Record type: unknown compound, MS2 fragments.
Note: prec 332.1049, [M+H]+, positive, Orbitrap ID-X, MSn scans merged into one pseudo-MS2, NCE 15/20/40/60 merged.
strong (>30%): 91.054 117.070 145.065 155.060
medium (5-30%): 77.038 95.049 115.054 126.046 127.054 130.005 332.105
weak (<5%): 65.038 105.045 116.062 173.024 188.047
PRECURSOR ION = C18H19ClNO3+
DIAGNOSTIC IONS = 91.054 = benzyl/tropylium, 77.038 = phenyl
FORMULA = C18H18ClNO3
SMILES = COc1cc(NC(=O)C2CC2c2ccccc2)c(OC)cc1Cl
NAME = N-(4-chloro-2,5-dimethoxyphenyl)-2-phenylcyclopropanecarboxamide
